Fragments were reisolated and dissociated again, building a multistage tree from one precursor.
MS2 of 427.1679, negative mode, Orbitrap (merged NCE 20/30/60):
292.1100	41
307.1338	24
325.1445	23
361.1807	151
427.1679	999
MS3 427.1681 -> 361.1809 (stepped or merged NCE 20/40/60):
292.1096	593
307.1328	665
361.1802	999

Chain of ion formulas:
C22H29ClFO5- -(CH3ClO)-> C21H26FO4-
ADDUCT	[M+Cl]-
FORMULA	C22H29FO5
CLASS	Steroids and steroid derivatives / Hydroxysteroids
SMILES	CC1CC2C3CCC4=CC(=O)C=CC4(C)C3(F)C(O)CC2(C)C1(O)C(=O)CO
